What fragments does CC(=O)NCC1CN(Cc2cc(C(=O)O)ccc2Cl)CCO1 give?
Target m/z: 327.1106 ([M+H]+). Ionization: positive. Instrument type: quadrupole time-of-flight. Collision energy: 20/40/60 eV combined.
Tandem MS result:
MAJOR (above 30% of base peak)	169.006 [C8H6ClO2+]; 327.111 [C15H20ClN2O4+]
MODERATE (5-30%)	77.039 [C6H5+]; 125.016 [C7H6Cl+]; 141.011 [C7H6ClO+]; 153.011 [C8H6ClO+]; 250.063 [C13H13ClNO2+]; 268.074 [C13H15ClNO3+]; 309.101 [C15H18ClN2O3+]
MINOR (below 5%)	113.016 [C6H6Cl+]; 123.000 [C7H4Cl+]; 285.101 [C13H18ClN2O3+]
Collision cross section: 174.0
